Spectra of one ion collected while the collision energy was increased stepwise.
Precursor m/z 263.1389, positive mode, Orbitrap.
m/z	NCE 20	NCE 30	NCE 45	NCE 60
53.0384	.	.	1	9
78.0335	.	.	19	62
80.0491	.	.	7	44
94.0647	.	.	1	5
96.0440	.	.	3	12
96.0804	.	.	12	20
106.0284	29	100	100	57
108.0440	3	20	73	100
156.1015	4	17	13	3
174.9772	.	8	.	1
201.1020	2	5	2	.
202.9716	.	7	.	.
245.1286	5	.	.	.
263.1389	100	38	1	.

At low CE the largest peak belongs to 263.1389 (C14H19N2O3+); by high CE, 108.0440 (C6H6NO+) is largest.
Question: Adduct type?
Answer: [M+H]+
Question: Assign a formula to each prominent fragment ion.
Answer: 156.1015 C8H14NO2+, 108.0440 C6H6NO+, 106.0284 C6H4NO+, 96.0804 C6H10N+, 96.0440 C5H6NO+, 80.0491 C5H6N+, 78.0335 C5H4N+
Question: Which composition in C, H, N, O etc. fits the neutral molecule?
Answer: C14H18N2O3
Question: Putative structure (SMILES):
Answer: O=C(O)CCC1CCCN(C(=O)c2cccnc2)C1
